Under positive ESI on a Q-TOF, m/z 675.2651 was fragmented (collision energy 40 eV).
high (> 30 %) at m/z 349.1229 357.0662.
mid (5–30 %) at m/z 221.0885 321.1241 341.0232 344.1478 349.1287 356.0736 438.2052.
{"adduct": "[2M+Na]+", "neutral_mass": "326.1379", "formula": "C17H18N4O3"}
